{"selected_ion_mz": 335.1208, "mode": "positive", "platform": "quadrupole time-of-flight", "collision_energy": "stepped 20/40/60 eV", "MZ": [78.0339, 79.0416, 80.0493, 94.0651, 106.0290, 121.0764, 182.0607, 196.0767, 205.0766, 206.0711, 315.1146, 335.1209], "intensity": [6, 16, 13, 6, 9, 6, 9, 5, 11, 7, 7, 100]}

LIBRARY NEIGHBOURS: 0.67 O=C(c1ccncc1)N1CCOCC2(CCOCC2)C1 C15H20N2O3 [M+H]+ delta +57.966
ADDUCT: [M+H]+
FORMULA: C17H16F2N2O3
FRAGMENTS: 315.1146 C17H16FN2O3+, 182.0607 C9H9FNO2+, 106.0290 C6H4NO+, 80.0493 C5H6N+, 79.0416 C5H5N+
GROUPS: amide, benzene ring, pyridine, morpholine
SMILES: O=C(c1ccncc1)N1CCOC(c2cccc(OC(F)F)c2)C1
NAME: 2-[3-(difluoromethoxy)phenyl]-4-(pyridine-4-carbonyl)morpholine
